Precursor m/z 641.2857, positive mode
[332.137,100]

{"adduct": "[2M+Na]+", "neutral_mass": "309.1477", "formula": "C18H19N3O2", "instrument": "Bruker timsTOF Pro 2", "collision_energy": "40 eV", "ccs": "257.1"}
